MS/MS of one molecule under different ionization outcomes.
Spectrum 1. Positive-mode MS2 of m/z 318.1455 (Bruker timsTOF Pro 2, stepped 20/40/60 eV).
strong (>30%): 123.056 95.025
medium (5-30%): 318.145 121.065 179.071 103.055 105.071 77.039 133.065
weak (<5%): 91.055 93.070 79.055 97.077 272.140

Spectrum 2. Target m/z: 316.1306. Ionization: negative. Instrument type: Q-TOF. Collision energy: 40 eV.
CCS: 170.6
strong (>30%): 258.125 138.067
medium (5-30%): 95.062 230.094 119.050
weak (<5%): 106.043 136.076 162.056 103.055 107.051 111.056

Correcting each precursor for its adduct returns 317.1382 from 318.1455 as [M+H]+, 317.1379 from 316.1306 as [M-H]-.
{"formula": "C16H19N3O4", "fragments": "from the [M+H]+ precursor, 179.071 C10H11O3+, 123.056 C6H7N2O+, 121.065 C8H9O+, 103.055 C8H7+, 95.025 C4H3N2O+", "smiles": "CCn1cc(C(=O)NCCc2ccc(OCC(=O)O)cc2)cn1"}
